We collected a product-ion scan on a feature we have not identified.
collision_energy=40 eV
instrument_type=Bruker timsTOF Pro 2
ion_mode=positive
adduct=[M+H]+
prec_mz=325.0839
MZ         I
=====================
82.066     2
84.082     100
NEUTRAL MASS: 324.0755
FRAGMENTS: 84.082 C5H10N+
FORMULA: C12H15F3N2O3S
RDBE: 5
SMILES: O=S(=O)(NC1CCCNC1)c1ccccc1OC(F)(F)F
NAME: N-(piperidin-3-yl)-2-(trifluoromethoxy)benzene-1-sulfonamide
